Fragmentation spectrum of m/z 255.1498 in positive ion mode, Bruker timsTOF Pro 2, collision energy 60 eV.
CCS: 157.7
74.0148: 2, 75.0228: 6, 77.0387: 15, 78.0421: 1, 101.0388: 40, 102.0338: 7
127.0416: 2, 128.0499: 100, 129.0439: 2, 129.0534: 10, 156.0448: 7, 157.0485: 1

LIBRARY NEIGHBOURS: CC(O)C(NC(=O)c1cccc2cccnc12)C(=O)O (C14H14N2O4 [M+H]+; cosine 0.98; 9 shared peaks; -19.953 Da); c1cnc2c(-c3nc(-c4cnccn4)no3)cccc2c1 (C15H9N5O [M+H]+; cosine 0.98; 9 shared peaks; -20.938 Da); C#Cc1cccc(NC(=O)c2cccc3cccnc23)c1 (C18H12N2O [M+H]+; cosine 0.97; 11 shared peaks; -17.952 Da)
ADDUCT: [M+H]+
NEUTRAL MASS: 254.1419
FORMULA: C16H18N2O
FRAGMENTS: 156.0448 C10H6NO+; 128.0499 C9H6N+; 77.0387 C6H5+
GROUPS: amide; benzene ring; pyridine; piperidine
SMILES: CC1CCN(C(=O)c2cccc3cccnc23)CC1
NAME: 8-(4-methylpiperidine-1-carbonyl)quinoline
